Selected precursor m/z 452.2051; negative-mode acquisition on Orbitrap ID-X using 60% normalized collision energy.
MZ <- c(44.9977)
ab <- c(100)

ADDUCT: [M+HCOO]-
CANDIDATE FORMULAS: C21H25N7O2 (-0.2 ppm), C23H28F3NO2 (-0.8 ppm), C15H32F3N3O4S (+0.8 ppm); 40 CHNOPSFCl formulas within 5 ppm
FORMULA: C21H25N7O2
SMILES: Cc1nnc2ccc(N3CC4CN(C(=O)c5ccc(OC(C)C)nc5)CC4C3)nn12
